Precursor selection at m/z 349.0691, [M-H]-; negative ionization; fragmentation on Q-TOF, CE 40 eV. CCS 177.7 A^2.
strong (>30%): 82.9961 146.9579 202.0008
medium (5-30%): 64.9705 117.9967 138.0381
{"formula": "C16H18N2O3S2", "name": "3-(cyclopropylsulfamoyl)-N-(2,3-dimethylphenyl)thiophene-2-carboxamide", "smiles": "Cc1cccc(NC(=O)c2sccc2S(=O)(=O)NC2CC2)c1C"}
